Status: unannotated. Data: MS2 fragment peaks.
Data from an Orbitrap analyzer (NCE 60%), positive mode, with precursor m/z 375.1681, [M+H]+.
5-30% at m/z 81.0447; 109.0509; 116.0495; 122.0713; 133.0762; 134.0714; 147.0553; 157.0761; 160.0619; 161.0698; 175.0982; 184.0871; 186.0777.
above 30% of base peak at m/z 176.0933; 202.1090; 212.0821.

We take [M+H]+, so the intact neutral weighs 375.1681 - 1.0073 = 374.1608 Da.
48 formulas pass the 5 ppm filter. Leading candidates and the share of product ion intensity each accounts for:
C19H18N8O +1.2 ppm, 100%
C16H19FN8O2 -1.8 ppm, 100%
C17H23N6O2P -3.2 ppm, 100%
C18H23ClN6O -3.6 ppm, 100%
Parsimony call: C19H18N8O (+1.2 ppm, RDBE 15) beats C16H19FN8O2, which covers the fragments equally but needs more heteroatom kinds.
Diagnostic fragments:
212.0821 C12H10N3O+, loss of C7H9N5
202.1090 C10H12N5+, loss of C9H7N3O
176.0933 C8H10N5+, loss of C11H9N3O
134.0714 C7H8N3+, loss of C12H11N5O
81.0447 C4H5N2+, loss of C15H14N6O
The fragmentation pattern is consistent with n1c(-c2ccncc2)ccc(=O)n1C1CN(c2c(C)c(C)nc3ncnn23)C1, formula C19H18N8O.
